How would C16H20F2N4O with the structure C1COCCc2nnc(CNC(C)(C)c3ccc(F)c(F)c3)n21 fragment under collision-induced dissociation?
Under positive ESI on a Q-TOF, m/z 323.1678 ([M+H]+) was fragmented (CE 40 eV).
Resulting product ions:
intermediate [5 to 30%]: 155.067 [C9H9F2+]	127.036	96.056 [C4H6N3+]
dominant [over 30%]: 169.109 [C7H13N4O+]	152.082 [C7H10N3O+]	140.082 [C6H10N3O+]
